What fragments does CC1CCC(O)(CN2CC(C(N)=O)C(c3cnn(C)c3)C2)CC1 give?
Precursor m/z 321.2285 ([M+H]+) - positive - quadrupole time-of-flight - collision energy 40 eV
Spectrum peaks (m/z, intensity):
>30% | 95.0612; 109.1020; 135.0925; 138.1284; 178.0983; 207.1249; 303.2190
5-30% | 136.0876; 166.0982; 232.1816; 258.1973
Ion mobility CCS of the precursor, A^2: 181.5
